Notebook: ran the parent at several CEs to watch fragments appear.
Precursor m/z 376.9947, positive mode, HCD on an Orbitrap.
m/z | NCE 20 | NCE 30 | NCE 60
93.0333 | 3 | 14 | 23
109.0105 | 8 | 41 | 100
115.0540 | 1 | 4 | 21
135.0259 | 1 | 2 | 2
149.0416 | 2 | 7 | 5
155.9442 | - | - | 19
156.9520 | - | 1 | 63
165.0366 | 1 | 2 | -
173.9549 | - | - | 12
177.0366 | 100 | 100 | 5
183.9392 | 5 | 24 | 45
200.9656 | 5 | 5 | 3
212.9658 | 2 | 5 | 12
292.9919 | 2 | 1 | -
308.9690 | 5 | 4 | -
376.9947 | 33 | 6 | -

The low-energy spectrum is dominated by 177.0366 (C10H9OS+), the high-energy spectrum by 109.0105 (C6H5S+).
Which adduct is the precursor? [M+H]+
Determine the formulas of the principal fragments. 212.9658 C7H6BrN2O+; 183.9392 C6H3BrNO+; 177.0366 C10H9OS+; 156.9520 C5H4BrN+; 155.9442 C5H3BrN+; 109.0105 C6H5S+; 93.0333 C6H5O+
Neutral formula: C16H13BrN2O2S
Enter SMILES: O=C(NCC(c1ccsc1)c1ccco1)c1cncc(Br)c1
